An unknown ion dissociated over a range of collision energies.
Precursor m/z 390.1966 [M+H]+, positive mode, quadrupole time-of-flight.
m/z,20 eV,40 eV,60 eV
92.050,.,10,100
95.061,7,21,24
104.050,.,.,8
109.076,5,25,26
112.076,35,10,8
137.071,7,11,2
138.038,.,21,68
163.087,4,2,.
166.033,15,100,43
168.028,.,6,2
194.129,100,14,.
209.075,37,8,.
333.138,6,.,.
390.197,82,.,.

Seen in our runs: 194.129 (C10H16N3O+) tops the low-energy scan, 92.050 (C6H6N+) tops the high-energy scan.
Main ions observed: 209.075 C10H13N2OS+; 194.129 C10H16N3O+; 166.033 C8H8NOS+; 138.038 C7H8NS+; 137.071 C7H9N2O+; 112.076 C6H10NO+; 109.076 C6H9N2+; 95.061 C5H7N2+
What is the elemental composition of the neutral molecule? C19H27N5O2S
Identify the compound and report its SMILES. CSCc1cccnc1C(=O)N(C)CC1OCCN(C)C1c1cnn(C)c1
